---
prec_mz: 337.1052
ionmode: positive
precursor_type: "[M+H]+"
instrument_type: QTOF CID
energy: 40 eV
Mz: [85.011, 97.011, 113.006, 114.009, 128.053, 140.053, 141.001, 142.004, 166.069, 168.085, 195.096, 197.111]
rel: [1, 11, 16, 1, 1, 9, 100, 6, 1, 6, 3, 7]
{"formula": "C16H20N2O2S2", "smiles": "Cc1nc(C2CCCN(Cc3ccc(C(=O)O)s3)C2)sc1C"}
